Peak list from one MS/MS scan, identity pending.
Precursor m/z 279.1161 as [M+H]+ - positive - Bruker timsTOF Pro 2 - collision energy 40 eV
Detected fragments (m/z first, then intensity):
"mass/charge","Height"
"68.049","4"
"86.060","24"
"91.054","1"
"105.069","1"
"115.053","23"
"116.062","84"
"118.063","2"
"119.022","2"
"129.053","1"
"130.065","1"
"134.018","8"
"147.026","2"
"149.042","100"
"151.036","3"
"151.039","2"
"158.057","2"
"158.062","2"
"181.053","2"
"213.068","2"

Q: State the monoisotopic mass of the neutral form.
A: 278.1089
Q: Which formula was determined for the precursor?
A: C14H19N2O2S+
Q: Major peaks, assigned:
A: 149.042 C9H9S+; 116.062 C9H8+; 86.060 C4H8NO+
Q: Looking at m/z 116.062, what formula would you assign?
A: C9H8+
Q: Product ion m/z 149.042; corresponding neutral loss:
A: C5H10N2O2
Q: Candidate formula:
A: C14H18N2O2S
Q: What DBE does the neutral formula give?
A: 7
Q: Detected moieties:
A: amide, alcohol, secondary amine, thioether, benzene ring, pyrrolidine
Q: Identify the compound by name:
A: N-(3,4-dihydro-2H-1-benzothiopyran-4-yl)-4-hydroxypyrrolidine-2-carboxamide
Q: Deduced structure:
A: c1cccc2c1SCCC2NC(=O)C1CC(O)CN1
